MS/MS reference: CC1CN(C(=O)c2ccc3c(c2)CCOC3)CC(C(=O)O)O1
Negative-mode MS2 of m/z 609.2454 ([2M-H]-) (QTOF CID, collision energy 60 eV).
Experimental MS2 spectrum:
strong (>30%): 304.1207
medium (5-30%): 216.1031 234.1124 260.1306
weak (<5%): 177.0557
Ion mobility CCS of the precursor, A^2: 234.2
